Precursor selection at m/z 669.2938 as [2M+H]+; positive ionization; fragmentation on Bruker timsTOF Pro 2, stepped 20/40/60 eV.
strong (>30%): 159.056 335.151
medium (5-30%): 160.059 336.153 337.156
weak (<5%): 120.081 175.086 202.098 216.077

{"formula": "C19H18N4O2", "precursor_ion": "C38H37N8O4+", "fragments": "335.151 C19H19N4O2+; 159.056 C9H7N2O+", "smiles": "Cn1cnc2cc(C(=O)N3CCN(c4ccccc4)C(=O)C3)ccc21"}
